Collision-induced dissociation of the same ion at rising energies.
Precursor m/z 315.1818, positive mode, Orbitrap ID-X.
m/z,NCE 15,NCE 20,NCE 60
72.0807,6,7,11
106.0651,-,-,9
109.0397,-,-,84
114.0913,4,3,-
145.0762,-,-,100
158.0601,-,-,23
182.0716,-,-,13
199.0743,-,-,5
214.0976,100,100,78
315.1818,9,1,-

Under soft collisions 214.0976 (C12H12N3O+) leads; under hard collisions 145.0762 (C9H9N2+) leads.
1. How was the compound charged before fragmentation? [M+H]+
2. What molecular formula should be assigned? C17H22N4O2
3. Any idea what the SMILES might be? COc1ccnc(Nc2ccc(CN(C(C)=O)C(C)C)cc2)n1
